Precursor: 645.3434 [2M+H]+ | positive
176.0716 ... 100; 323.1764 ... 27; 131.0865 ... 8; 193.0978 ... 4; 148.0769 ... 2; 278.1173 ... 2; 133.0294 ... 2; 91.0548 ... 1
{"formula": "C20H22N2O2", "smiles": "CN(C)C(=O)c1cccc(C(=O)N2CCCC2c2ccccc2)c1", "instrument": "Bruker timsTOF Pro 2", "collision_energy": "60 eV", "ccs": "243.8"}
